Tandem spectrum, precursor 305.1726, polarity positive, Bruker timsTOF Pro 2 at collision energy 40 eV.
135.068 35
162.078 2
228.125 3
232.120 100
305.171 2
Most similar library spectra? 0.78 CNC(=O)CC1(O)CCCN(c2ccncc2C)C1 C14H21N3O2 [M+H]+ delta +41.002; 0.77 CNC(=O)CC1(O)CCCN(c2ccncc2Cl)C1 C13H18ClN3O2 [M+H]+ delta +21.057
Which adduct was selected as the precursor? [M+H]+
Neutral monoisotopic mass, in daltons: 304.1648
Top-ranked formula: C14H20N6O2
Exercise: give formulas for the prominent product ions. 232.120 C11H14N5O+, 228.125 C12H14N5+, 135.068 C6H7N4+
Putative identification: 2-(3-hydroxy-1-{2-methyl-[1,2,4]triazolo[1,5-b]pyridazin-6-yl}piperidin-3-yl)-N-methylacetamide
Proposed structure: n1c(C)nc2ccc(N3CCCC(O)(CC(=O)NC)C3)nn12
